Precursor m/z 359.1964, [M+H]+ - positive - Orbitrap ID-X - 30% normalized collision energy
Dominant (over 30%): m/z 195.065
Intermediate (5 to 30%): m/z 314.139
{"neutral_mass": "358.1893", "formula": "C20H26N2O4", "fragments": "314.139 C18H20NO4+; 195.065 C10H11O4+", "neutral_losses": "C2H7N (dimethylamine or ethylamine) to 314.139", "smiles": "COc1cc(C(=O)NCC(c2ccccc2)N(C)C)cc(OC)c1OC"}
